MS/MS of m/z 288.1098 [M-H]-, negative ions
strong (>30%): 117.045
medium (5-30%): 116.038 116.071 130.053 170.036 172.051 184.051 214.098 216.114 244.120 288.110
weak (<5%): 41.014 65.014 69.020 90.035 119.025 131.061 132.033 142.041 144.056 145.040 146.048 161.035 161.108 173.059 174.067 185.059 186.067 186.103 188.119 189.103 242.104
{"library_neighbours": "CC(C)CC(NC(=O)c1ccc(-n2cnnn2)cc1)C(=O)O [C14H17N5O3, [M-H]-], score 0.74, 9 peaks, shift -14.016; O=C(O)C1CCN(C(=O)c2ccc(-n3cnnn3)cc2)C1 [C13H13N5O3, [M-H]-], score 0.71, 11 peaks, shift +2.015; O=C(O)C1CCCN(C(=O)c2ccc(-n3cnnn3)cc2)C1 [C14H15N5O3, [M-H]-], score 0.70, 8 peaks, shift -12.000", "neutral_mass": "289.1175", "candidate_formulas": "C11H17F2N5S (-0.7 ppm), C13H15N5O3 (-1.4 ppm), C7H21Cl2N7O (-4.8 ppm); 14 CHNOPSFCl formulas within 5 ppm", "formula": "C13H15N5O3", "fragments": "244.120 C12H14N5O-, 116.071 C5H10NO2-", "smiles": "CCCN(CC(=O)O)C(=O)c1ccc(-n2cnnn2)cc1", "instrument": "Orbitrap ID-X", "collision_energy": "stepped or merged NCE 20/30/60"}
